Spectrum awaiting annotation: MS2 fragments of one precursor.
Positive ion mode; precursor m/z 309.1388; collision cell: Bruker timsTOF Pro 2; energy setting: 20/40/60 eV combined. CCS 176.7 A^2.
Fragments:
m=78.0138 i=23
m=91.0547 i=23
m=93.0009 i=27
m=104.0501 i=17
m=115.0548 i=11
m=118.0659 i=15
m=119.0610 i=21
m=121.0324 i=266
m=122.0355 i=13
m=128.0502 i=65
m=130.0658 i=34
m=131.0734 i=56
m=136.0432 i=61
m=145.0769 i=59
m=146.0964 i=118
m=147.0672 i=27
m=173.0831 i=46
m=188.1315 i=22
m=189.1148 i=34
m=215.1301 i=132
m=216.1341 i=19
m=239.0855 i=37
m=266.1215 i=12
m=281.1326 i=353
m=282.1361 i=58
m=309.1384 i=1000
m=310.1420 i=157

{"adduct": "[M+H]+", "formula": "C14H20N4O2S", "smiles": "c1(-c2nnn(CCS(=O)(=O)CC)n2)ccc(C(C)C)cc1"}
